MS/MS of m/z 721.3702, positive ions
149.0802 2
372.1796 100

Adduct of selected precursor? [2M+Na]+. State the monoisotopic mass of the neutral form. 349.1903. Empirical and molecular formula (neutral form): C20H23N5O. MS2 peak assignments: 372.1796 C20H23N5NaO+. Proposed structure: Cc1cccc(-c2ccc(CNC(=O)N(C)Cc3ncnn3C)cc2)c1. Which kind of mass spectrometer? Bruker timsTOF Pro 2. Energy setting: 20/40/60 eV combined. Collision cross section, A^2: 261.6.
